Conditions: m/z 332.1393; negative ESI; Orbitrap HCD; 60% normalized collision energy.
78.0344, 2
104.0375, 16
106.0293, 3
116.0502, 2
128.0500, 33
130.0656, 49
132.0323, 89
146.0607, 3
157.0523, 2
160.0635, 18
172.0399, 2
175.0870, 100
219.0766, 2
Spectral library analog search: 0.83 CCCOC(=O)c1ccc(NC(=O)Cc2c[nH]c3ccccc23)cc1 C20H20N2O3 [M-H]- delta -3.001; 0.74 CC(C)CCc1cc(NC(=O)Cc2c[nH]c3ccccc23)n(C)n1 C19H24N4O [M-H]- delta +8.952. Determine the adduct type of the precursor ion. [M-H]-. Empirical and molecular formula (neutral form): C20H19N3O2. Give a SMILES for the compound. CC(C)c1nc2cc(NC(=O)Cc3c[nH]c4ccccc34)ccc2o1.
